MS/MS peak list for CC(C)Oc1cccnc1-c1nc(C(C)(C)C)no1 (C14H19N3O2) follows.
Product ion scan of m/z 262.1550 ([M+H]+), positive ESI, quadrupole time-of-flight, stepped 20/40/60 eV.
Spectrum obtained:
78.035:3 94.030:84 112.040:7 122.025:94 140.035:4 164.046:100 220.109:42 262.156:12
